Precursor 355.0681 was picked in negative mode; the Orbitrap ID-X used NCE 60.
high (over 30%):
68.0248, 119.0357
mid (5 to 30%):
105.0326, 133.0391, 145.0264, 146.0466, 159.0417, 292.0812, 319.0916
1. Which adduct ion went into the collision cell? [M+Cl]-
2. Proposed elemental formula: C14H11F3N6
3. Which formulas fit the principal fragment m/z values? 319.0916 C14H10F3N6-; 159.0417 C6H3N6-; 146.0466 C6H4N5-; 68.0248 C2H2N3-
4. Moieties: benzene ring; pyrimidine; trifluoromethyl
5. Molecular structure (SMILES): FC(F)(F)c1cccc(CNc2cc(-n3cncn3)ncn2)c1
